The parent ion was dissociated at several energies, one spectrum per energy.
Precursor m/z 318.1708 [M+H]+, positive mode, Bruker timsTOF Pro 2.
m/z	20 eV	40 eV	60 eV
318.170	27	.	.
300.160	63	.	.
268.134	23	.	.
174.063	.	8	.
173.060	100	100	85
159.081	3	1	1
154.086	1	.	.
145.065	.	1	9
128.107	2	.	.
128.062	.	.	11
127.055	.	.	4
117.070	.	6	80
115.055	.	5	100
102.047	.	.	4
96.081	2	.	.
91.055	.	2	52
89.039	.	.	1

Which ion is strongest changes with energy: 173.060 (C11H9O2+) at the low end, 115.055 (C9H7+) at the high end.
Fragmentation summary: 300.160 C18H22NO3+, 268.134 C17H18NO2+, 173.060 C11H9O2+, 128.062 C10H8+, 117.070 C9H9+, 115.055 C9H7+. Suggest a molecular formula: C18H23NO4. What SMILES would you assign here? O=C(c1oc2c(C)cccc2c1C)N1CCC(O)(COC)CC1.
